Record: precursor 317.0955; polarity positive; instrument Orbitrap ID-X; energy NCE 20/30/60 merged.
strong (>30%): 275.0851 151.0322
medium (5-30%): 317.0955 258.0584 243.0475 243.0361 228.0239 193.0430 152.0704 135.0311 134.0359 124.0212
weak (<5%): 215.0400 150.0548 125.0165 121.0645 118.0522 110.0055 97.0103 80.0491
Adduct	[M+H]+
Neutral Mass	316.0882
Precursor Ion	C16H17N2O3S+
Fragments	275.0851 C14H15N2O2S+; 258.0584 C14H12NO2S+; 243.0475 C14H11O2S+; 151.0322 C7H7N2S+; 124.0212 C6H6NS+
Neutral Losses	C2H2O (ketene) to 275.0851
Formula	C16H16N2O3S
Rdbe	10
Groups	amide; phenol; methoxy; benzene ring; thiophene
Smiles	C1(c2ccsc2)=NN(C(C)=O)C(c2ccc(OC)c(O)c2)C1
